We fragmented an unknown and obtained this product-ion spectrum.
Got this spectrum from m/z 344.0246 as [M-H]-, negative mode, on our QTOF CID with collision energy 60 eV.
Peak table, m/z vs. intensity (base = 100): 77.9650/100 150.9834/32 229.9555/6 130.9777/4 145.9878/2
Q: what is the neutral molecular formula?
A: C11H14F3NO4S2
Q: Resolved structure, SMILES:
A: CC(C)C(CC(=O)O)NS(=O)(=O)c1ccc(C(F)(F)F)s1
